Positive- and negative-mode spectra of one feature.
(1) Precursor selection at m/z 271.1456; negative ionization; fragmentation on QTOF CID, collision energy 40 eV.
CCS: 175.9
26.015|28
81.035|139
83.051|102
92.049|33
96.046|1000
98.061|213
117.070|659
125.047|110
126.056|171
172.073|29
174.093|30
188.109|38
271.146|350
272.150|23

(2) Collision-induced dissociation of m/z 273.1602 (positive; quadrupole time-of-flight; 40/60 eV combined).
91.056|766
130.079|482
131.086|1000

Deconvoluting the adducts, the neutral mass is 272.1529 from 271.1456 as [M-H]-; 272.1529 from 273.1602 as [M+H]+.
{"formula": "C16H20N2O2", "fragments": "from the [M-H]- precursor, 126.056 C6H8NO2-, 117.070 C9H9-, 98.061 C5H8NO-, 96.046 C5H6NO-, 81.035 C5H5O-", "smiles": "O=C1CCCC(C(=O)NCc2ccc(C3CC3)cc2)N1"}
